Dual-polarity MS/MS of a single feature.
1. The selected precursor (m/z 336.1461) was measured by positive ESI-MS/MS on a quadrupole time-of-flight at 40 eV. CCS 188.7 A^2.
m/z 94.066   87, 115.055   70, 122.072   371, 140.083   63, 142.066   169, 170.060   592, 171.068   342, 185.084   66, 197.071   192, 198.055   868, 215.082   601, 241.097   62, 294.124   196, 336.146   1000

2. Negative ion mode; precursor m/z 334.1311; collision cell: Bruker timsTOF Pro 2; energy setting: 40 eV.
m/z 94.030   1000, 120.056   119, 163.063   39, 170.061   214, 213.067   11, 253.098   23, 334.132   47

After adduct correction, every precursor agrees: 335.1388 from 336.1461 as [M+H]+, 335.1384 from 334.1311 as [M-H]-.
- Which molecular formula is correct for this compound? C18H17N5O2
- Which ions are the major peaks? from the [M+H]+ precursor, 215.082 C12H11N2O2+, 198.055 C12H8NO2+, 197.071 C12H9N2O+, 170.060 C11H8NO+, 122.072 C6H8N3+
- Structure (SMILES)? O=C(NC1CCc2ncnn2C1)c1cccc(Oc2ccncc2)c1
- Name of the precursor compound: 3-(pyridin-4-yloxy)-N-{5H,6H,7H,8H-[1,2,4]triazolo[1,5-a]pyridin-6-yl}benzamide
